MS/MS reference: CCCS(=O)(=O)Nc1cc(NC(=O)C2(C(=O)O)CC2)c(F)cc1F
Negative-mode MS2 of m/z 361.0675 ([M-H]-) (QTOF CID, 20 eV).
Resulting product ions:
mz,intensity
211.069,100
233.110,12
249.052,8
249.105,55
251.101,3
297.072,76
317.078,76
361.068,33
